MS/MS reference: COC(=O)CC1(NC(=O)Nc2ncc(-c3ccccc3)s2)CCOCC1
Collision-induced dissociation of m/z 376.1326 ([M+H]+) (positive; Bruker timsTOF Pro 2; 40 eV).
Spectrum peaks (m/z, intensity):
>30%: [177.049 [C9H9N2S+]	203.028 [C10H7N2OS+]]
5-30%: [135.027	127.076 [C7H11O2+]	79.054 [C6H7+]	179.045 [C8H7N2O3+]	205.025]
<5%: [91.054 [C7H7+]]
Ion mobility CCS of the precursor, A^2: 189.4
